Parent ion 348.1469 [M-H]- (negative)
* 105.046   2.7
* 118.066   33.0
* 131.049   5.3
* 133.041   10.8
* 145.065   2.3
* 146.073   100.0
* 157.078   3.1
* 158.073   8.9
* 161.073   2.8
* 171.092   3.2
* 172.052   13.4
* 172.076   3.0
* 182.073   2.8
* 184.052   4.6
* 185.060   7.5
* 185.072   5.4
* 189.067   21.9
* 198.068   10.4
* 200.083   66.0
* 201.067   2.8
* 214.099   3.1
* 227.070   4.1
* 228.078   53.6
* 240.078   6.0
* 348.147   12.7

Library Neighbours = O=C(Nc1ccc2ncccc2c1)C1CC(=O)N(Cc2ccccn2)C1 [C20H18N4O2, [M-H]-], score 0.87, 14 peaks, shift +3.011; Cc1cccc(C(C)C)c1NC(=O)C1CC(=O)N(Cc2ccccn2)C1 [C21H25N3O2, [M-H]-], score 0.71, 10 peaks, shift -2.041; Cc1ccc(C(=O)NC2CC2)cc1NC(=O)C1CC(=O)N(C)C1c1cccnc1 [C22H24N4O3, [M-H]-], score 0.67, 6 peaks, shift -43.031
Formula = C19H19N5O2
Fragments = 228.078 C12H10N3O2-; 200.083 C11H10N3O-; 146.073 C8H8N3-
Name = N-(3-methyl-1H-indazol-6-yl)-5-oxo-1-[(pyridin-2-yl)methyl]pyrrolidine-3-carboxamide
Smiles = Cc1n[nH]c2cc(NC(=O)C3CC(=O)N(Cc4ccccn4)C3)ccc12
Instrument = Bruker timsTOF Pro 2
Collision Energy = 40 eV
Ccs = 187.5
